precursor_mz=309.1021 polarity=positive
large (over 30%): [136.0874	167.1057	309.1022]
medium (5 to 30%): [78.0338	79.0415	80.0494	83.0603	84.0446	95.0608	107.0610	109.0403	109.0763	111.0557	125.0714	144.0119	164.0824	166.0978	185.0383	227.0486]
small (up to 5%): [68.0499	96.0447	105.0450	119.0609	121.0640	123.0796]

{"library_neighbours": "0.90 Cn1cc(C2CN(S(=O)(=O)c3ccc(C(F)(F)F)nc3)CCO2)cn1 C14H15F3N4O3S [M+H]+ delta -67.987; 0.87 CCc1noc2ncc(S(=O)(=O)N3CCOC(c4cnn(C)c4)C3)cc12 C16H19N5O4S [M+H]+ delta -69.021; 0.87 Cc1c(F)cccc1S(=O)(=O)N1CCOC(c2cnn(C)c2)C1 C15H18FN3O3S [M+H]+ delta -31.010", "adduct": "[M+H]+", "neutral_mass": "308.0943", "formula": "C13H16N4O3S", "fragments": "185.0383 C7H9N2O2S+, 166.0978 C8H12N3O+, 136.0874 C7H10N3+, 111.0557 C5H7N2O+, 109.0763 C6H9N2+, 107.0610 C6H7N2+, 95.0608 C5H7N2+, 83.0603 C4H7N2+", "smiles": "Cn1cc(C2CN(S(=O)(=O)c3cccnc3)CCO2)cn1", "name": "2-(1-methyl-1H-pyrazol-4-yl)-4-(pyridine-3-sulfonyl)morpholine", "instrument": "Bruker timsTOF Pro 2", "collision_energy": "20/40/60 eV combined", "ccs": "169.8"}
